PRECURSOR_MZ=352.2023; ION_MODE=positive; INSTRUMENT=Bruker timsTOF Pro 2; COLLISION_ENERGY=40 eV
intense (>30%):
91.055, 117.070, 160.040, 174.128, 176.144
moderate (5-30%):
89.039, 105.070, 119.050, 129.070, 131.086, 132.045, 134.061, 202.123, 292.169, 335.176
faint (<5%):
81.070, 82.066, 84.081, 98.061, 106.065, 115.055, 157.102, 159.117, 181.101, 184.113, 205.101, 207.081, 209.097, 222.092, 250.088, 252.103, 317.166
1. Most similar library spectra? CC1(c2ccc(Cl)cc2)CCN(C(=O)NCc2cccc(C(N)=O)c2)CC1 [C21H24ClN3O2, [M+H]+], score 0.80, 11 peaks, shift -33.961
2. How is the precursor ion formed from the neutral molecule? [M+H]+
3. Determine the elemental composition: C21H25N3O2
4. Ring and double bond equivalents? 11
5. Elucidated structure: NC(=O)c1cccc(CNC(=O)N2CCCC(Cc3ccccc3)C2)c1
6. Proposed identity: 3-benzyl-N-[(3-carbamoylphenyl)methyl]piperidine-1-carboxamide
